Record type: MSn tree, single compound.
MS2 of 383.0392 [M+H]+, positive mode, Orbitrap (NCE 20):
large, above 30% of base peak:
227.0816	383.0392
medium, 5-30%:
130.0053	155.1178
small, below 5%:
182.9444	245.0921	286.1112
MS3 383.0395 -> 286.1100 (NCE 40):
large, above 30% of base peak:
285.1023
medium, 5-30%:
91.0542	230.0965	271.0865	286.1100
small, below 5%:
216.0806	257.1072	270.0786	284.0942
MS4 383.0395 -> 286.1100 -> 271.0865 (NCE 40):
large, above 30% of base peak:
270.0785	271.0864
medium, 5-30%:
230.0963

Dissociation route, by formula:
C19H16BrN2O2+ -(BrH2O)-> C19H14N2O+ -(CH3)-> C18H11N2O+
1. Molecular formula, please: C19H15BrN2O2
2. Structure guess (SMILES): CC(=O)c1nn(-c2cccc(C)c2)cc1C(=O)c1cccc(Br)c1
